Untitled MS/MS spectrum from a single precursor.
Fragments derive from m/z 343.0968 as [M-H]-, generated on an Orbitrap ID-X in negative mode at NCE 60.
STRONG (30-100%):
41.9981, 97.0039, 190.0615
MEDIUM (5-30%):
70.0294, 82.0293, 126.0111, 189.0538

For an [M-H]- ion, the uncharged species has mass 343.0968 + 1.0073 = 344.1041 Da.
Tolerance 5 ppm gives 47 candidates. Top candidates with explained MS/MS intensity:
C17H17ClN4O2 +0.2 ppm, 100%
C16H17N4O3P +0.7 ppm, 100%
C12H14F2N6O4 -1.1 ppm, 100%
C15H13FN6O3 +2.2 ppm, 100%
Coverage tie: C17H17ClN4O2 and C16H17N4O3P. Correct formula C17H17ClN4O2, mass error +0.2 ppm, RDBE 11.
MS2 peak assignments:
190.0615 C9H8N3O2-, loss of C8H8ClN
126.0111 C6H5ClN-, loss of C11H11N3O2
97.0039 C3HN2O2-, loss of C14H15ClN2
82.0293 C4H4NO-, loss of C13H12ClN3O
41.9981 CNO-, loss of C16H16ClN3O; cyanate
Substructures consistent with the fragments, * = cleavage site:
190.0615 *C(=O)N(*)CC(=O)NCc1cccnc1
126.0111 *N(*)c1cccc(Cl)c1
This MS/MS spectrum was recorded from O=C(CN1CCN(c2cccc(Cl)c2)C1=O)NCc1cccnc1, which has the formula C17H17ClN4O2.
